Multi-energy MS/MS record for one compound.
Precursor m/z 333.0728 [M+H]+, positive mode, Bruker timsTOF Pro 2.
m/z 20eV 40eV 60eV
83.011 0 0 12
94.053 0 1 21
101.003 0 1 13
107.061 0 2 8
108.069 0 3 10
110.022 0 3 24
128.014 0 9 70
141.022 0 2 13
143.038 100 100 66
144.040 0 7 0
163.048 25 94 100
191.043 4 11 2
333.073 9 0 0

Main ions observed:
163.048 C6H6F3N2+; 141.022 C6H6ClN2+; 128.014 C8H2NO+; 108.069 C6H8N2+; 94.053 C5H6N2+; 83.011 C2H2F3+
Formula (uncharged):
C13H12ClF3N4O
Inferred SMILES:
CN(C(=O)Cc1ccn(CC(F)(F)F)n1)c1ccc(Cl)cn1
